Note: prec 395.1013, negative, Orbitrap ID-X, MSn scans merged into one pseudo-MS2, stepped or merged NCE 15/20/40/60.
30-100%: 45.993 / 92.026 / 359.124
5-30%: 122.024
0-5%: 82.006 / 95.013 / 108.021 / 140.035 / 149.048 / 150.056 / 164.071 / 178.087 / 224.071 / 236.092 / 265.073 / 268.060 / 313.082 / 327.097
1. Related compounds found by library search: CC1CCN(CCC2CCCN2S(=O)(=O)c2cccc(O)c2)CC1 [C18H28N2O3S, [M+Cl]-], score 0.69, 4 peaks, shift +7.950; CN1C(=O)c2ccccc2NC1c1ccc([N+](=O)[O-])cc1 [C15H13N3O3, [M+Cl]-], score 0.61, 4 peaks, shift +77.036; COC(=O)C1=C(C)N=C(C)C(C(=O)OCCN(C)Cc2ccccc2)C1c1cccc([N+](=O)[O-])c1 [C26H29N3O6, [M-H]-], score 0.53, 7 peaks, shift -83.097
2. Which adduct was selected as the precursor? [M+Cl]-
3. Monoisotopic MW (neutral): 360.1321
4. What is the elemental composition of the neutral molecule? C18H20N2O6
5. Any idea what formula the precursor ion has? C18H20ClN2O6-
6. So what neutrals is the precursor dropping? ClH (hydrogen chloride) to 359.124
7. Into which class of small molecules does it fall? Organoheterocyclic compounds > Pyridines and derivatives > Hydropyridines
8. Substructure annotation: ester, methoxy, nitro, benzene ring
9. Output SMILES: c1c(C2C(C(=O)OC)=C(C)NC(C)=C2C(=O)OCC)cccc1[N+](=O)[O-]
10. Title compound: nitrendipine
